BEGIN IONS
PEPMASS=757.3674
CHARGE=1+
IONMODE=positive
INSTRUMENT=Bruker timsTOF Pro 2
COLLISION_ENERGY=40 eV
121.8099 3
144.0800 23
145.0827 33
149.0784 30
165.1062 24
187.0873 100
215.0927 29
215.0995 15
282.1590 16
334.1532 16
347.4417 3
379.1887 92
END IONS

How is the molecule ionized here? [2M+H]+
Computed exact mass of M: 378.1804
Which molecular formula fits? C20H22N6O2
Fragment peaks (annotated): 379.1887 C20H23N6O2+; 215.0927 C11H11N4O+
What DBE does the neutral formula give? 13
Proposed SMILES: CC(NC(=O)c1cccc(N(C)C)c1)c1ccc(-n2cc(C(N)=O)nn2)cc1
